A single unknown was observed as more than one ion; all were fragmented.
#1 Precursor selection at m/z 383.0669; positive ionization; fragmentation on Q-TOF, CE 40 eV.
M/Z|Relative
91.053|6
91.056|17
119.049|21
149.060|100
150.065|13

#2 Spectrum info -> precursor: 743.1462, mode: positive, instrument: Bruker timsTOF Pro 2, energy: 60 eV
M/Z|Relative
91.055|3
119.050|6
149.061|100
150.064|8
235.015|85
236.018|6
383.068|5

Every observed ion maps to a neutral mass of 360.0777 from 383.0669 as [M+Na]+, 360.0785 from 743.1462 as [2M+Na]+.
{"formula": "C17H16N2O5S", "fragments": "from the [M+Na]+ precursor, 149.060 C9H9O2+, 119.049 C8H7O+", "smiles": "CC(NS(=O)(=O)Cc1noc2ccccc12)c1ccc2c(c1)OCO2", "name": "N-[1-(1,3-dioxaindan-5-yl)ethyl]-1-(1,2-benzoxazol-3-yl)methanesulfonamide"}
